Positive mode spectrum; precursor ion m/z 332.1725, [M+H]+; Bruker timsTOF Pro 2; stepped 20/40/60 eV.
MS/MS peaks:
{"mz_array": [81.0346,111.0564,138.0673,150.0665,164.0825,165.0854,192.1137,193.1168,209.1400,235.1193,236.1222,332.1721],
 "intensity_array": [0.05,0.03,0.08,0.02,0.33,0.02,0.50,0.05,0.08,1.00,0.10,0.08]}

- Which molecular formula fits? C16H21N5O3
- Assigned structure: Cn1ccnc(N2CCCC(NC(=O)NCc3ccoc3)C2)c1=O
